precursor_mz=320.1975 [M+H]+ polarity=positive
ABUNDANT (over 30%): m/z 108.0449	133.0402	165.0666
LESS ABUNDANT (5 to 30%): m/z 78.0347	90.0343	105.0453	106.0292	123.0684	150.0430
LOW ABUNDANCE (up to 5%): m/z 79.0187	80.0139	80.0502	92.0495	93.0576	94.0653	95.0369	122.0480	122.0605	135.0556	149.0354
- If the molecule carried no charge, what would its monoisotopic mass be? 319.1896
- Chemical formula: C17H25N3O3
- Determine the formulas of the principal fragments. 165.0666 C8H9N2O2+; 150.0430 C7H6N2O2+; 133.0402 C7H5N2O+; 123.0684 C7H9NO+; 108.0449 C6H6NO+; 106.0292 C6H4NO+; 105.0453 C6H5N2+; 78.0347 C5H4N+
- Which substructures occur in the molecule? methoxy, urea, pyridine, morpholine
- Proposed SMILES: COc1ccc(CNC(=O)N2CC(C)(C)OC3CCCC32)cn1
- Instrument: Bruker timsTOF Pro 2
- Collision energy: 60 eV
- Collision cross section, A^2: 183.5
